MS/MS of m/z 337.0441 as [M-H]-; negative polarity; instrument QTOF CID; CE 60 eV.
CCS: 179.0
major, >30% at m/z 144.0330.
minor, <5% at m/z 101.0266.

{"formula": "C13H14N4O3S2", "smiles": "O=C(Nc1nncs1)c1ccc(S(=O)(=O)N2CCCC2)cc1", "name": "4-(pyrrolidine-1-sulfonyl)-N-(1,3,4-thiadiazol-2-yl)benzamide"}
